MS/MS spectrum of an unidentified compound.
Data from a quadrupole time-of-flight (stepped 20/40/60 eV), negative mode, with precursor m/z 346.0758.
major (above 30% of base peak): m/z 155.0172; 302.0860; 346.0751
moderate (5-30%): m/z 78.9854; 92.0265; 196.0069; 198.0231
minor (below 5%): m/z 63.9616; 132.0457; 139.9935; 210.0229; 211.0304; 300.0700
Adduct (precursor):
[M-H]-
Elemental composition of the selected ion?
C17H16NO5S-
NEUTRAL_LOSSES:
CO2 (carbon dioxide) to 302.0860
Neutral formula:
C17H17NO5S
Detected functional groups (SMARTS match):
carboxylic acid; amide; sulfone; benzene ring
Structure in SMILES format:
CS(=O)(=O)c1cccc(C(=O)NC(Cc2ccccc2)C(=O)O)c1
